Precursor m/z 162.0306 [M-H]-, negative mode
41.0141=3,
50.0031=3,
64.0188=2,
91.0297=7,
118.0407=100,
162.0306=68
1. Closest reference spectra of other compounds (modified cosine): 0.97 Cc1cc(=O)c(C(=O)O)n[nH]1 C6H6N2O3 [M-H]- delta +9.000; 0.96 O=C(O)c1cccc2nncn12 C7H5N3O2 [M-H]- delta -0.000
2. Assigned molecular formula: C7H5N3O2
3. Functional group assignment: carboxylic acid, pyridine, imidazole
4. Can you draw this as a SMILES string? O=C(O)c1cnc2nc[nH]c2c1
5. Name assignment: 3H-IMIDAZO[4,5-B]PYRIDINE-6-CARBOXYLIC ACID
6. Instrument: Orbitrap ID-X
7. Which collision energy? merged NCE 20/30/60
